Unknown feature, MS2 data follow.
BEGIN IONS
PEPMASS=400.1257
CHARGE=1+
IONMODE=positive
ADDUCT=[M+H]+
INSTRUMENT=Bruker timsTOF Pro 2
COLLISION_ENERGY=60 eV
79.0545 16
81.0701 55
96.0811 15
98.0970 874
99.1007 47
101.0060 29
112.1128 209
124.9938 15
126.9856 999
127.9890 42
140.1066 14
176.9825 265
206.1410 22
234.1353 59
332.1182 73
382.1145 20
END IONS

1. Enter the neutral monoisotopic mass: 399.1177
2. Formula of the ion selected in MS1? C16H20F2N5O3S+
3. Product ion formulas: 176.9825 C6H3F2O2S+, 112.1128 C7H14N+, 98.0970 C6H12N+
4. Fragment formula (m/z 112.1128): C7H14N+
5. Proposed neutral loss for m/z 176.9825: C10H17N5O
6. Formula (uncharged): C16H19F2N5O3S
7. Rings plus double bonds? 9
8. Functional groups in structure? amide; thiophene
9. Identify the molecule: N-{1-[2-(azepan-1-yl)-2-oxoethyl]-1H-1,2,4-triazol-3-yl}-3-(difluoromethoxy)thiophene-2-carboxamide
10. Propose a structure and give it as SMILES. O=C(Nc1ncn(CC(=O)N2CCCCCC2)n1)c1sccc1OC(F)F
